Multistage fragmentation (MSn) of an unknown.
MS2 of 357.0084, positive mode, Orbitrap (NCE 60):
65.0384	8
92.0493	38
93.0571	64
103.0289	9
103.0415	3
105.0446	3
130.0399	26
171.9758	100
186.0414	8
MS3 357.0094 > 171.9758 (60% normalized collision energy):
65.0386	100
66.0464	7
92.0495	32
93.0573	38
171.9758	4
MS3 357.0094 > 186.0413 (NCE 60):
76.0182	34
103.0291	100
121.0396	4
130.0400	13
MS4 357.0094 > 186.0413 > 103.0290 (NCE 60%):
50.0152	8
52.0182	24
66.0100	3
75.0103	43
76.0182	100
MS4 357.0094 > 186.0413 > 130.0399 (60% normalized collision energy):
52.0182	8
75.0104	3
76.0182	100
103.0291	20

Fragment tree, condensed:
C14H10BrN6O+ -(C8H3N5O)-> C6H7BrN+
C14H10BrN6O+ -(C6H6BrN)-> C8H4N5O+ -(C2HN3O)-> C6H3N2+
C14H10BrN6O+ -(C6H6BrN)-> C8H4N5O+ -(CN2O)-> C7H4N3+
adduct	[M+H]+
formula	C14H9BrN6O
smiles	N#Cc1ccc(NC(=O)Nc2ccccc2Br)c2n[nH]nc12
